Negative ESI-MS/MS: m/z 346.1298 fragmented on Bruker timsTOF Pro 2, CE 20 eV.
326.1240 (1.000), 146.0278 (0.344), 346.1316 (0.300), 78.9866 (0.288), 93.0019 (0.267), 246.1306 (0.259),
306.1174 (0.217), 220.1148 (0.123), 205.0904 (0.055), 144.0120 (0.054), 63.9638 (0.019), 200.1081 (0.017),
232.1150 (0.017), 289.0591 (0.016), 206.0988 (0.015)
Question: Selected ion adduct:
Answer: [M-H]-
Question: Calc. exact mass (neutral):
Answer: 347.1367
Question: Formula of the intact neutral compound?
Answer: C16H23F2NO3S
Question: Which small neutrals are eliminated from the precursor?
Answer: FH (hydrogen fluoride) to 326.1240
Question: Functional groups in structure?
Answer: amide, sulfone, benzene ring, aryl fluoride
Question: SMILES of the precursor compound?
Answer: S(C)(=O)(=O)CCCC(=O)NC(c1ccc(F)cc1F)C(C)(C)C
